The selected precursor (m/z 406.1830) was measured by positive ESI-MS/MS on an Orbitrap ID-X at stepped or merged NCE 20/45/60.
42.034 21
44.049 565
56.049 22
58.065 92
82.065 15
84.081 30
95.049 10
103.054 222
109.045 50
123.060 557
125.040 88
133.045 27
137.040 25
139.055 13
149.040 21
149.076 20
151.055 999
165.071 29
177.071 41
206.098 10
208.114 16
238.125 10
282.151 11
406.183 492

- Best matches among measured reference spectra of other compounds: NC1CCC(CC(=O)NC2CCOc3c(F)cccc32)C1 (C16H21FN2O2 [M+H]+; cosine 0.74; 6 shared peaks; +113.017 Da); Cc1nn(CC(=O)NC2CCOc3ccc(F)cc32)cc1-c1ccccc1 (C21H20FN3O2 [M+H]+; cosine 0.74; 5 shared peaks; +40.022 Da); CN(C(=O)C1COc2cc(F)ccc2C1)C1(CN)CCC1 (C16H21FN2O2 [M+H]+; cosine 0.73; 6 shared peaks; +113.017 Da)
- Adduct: [M+H]+
- What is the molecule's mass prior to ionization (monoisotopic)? 405.1752
- Suggest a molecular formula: C22H25F2NO4
- Which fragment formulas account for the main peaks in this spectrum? 151.055 C9H8FO+, 123.060 C8H8F+, 103.054 C8H7+, 58.065 C3H8N+, 44.049 C2H6N+
- Give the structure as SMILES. OC(CNCC(O)C1CCc2cc(F)ccc2O1)C1CCc2cc(F)ccc2O1
- State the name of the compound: Levonebivolol
